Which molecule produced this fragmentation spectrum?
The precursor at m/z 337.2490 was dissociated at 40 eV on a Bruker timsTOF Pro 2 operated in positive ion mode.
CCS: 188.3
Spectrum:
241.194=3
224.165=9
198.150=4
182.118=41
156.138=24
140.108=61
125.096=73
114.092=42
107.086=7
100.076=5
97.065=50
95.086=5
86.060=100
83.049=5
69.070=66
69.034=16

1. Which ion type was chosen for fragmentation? [M+H]+
2. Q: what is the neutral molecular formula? C19H32N2O3
3. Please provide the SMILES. CC(CC(=O)N(C)C1C2CCOC2C1(C)C)NC(=O)C1CCCC1
4. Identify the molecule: 3-(cyclopentylformamido)-N-{7,7-dimethyl-2-oxabicyclo[3.2.0]heptan-6-yl}-N-methylbutanamide
